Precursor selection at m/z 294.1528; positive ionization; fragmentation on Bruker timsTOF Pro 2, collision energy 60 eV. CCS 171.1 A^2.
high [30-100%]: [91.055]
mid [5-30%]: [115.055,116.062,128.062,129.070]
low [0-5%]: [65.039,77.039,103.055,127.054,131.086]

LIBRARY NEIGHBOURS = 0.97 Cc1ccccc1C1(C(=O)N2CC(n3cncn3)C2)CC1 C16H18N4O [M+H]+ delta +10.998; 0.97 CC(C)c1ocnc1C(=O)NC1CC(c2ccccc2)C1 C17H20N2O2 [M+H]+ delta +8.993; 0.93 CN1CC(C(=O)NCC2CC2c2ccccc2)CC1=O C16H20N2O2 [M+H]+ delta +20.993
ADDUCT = [M+H]+
CANDIDATE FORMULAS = C16H23NO2S (+2.0 ppm), C11H18F3N5O (-2.8 ppm), C13H21F2NO4 (+5.7 ppm); 14 CHNOPSFCl formulas within 10 ppm
FORMULA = C16H23NO2S
DIAGNOSTIC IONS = 91.055 = benzyl/tropylium
SMILES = c1ccc(C2CC2CN2CC(C)(CS(C)(=O)=O)C2)cc1
